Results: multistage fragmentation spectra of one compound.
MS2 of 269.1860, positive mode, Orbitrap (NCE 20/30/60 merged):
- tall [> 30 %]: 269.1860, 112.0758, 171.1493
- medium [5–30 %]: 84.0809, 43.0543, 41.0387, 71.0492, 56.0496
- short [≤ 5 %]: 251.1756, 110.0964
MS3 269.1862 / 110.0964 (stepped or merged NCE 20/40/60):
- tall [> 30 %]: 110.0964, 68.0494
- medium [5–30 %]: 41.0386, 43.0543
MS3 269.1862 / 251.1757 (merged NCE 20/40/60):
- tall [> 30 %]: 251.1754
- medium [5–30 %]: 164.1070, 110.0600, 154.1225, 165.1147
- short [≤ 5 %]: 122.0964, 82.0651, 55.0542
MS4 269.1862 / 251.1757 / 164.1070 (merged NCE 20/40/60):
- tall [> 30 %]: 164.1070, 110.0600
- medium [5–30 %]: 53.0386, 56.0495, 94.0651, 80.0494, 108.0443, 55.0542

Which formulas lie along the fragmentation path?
C14H25N2O3+, minus C7H13NO3 gives C7H12N+
C14H25N2O3+, minus H2O gives C14H23N2O2+, minus C4H9NO gives C10H14NO+
1. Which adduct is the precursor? [M+H]+
2. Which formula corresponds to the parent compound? C14H24N2O3
3. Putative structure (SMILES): C(CC)NC(=O)C1CCN(C(=O)C2CCOC2)CC1
